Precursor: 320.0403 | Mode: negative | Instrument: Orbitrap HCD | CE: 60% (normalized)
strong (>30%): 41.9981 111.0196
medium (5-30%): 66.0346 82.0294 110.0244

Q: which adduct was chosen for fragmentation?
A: [M+Cl]-
Q: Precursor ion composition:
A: C9H11ClN5O6-
Q: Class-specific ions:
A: 41.9981 = cyanate
Q: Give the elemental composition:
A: C9H11N5O6
Q: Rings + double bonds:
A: 7
Q: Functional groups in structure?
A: alcohol; pyrimidine
Q: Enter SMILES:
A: [N-]=[N+]=NC1(CO)OC(n2ccc(=O)[nH]c2=O)C(O)C1O
